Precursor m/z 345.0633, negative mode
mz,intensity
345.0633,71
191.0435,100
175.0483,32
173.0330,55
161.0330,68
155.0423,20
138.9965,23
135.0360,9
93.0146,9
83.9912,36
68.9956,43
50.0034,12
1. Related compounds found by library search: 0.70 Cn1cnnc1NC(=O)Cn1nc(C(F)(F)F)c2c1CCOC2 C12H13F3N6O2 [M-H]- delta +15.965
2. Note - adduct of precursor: [M-H]-
3. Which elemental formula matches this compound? C13H13F3N4O2S
4. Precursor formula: C13H12F3N4O2S-
5. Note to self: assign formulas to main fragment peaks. 191.0435 C7H6F3N2O-; 173.0330 C7H4F3N2-; 161.0330 C6H4F3N2-
6. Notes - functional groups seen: amide, pyrazole, thiazole, trifluoromethyl
7. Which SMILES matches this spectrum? O=C(Cn1nc(C(F)(F)F)c2c1CCOC2)NCc1nccs1
8. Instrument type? Orbitrap ID-X, MSn scans merged into one pseudo-MS2
9. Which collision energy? merged NCE 20/30/40/60
